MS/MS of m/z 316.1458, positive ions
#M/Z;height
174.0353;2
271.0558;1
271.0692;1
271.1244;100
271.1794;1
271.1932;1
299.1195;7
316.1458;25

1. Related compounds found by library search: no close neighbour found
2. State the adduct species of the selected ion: [M+H]+
3. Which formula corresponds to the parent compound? C17H18FN3O2
4. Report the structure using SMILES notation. c1(C(=O)NC2(C(N)=O)CCCCC2)cnc2ccc(F)cc2c1
5. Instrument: Orbitrap ID-X
6. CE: NCE 20%
